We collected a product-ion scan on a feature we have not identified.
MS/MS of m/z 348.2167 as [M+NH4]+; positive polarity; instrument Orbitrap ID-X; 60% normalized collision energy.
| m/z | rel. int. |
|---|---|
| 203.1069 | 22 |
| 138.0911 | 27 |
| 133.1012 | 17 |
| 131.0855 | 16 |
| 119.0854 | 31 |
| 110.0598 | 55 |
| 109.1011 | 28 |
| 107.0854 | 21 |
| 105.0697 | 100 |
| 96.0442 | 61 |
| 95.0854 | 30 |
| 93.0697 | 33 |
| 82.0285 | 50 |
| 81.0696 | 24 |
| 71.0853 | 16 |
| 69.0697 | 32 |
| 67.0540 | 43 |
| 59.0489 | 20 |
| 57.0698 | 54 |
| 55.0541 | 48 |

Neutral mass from [M+NH4]+: 348.2167 - 18.0338 = 330.1829 Da.
A 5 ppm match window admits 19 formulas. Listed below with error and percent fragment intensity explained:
C18H28F2OS -0.1 ppm, 95%
C20H26O4 -0.7 ppm, 100%
C13H26N6O2S -2.8 ppm, 98%
best_formula=C20H26O4 ppm_error=-0.7 rdbe=8
Consistent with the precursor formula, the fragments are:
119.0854 C9H11+, loss of C11H19NO4
109.1011 C8H13+, loss of C12H17NO4
105.0697 C8H9+, loss of C12H21NO4
95.0854 C7H11+, loss of C13H19NO4
93.0697 C7H9+, loss of C13H21NO4
69.0697 C5H9+, loss of C15H21NO4
67.0540 C5H7+, loss of C15H23NO4
57.0698 C4H9+, loss of C16H21NO4; butyl cation
55.0541 C4H7+, loss of C16H23NO4
The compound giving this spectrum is 15-Hydroxy-7-oxodehydroabietic acid, C20H26O4, SMILES CC(C)(O)c1ccc2c(c1)C(=O)CC1C(C)(C(=O)O)CCCC21C.
